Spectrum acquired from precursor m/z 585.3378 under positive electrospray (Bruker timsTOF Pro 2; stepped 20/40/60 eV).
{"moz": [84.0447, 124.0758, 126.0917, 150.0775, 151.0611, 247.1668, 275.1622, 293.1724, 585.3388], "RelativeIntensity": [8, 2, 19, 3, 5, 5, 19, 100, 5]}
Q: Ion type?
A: [2M+H]+
Q: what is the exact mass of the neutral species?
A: 292.1648
Q: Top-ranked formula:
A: C13H20N6O2
Q: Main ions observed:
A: 293.1724 C13H21N6O2+; 275.1622 C13H19N6O+; 247.1668 C12H19N6+; 151.0611 C6H7N4O+; 150.0775 C6H8N5+; 126.0917 C7H12NO+; 84.0447 C4H6NO+
Q: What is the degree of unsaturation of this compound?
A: 7
Q: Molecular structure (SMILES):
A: CC(C)N1CCC(NC(=O)c2nc3n(n2)CCCN3)C1=O
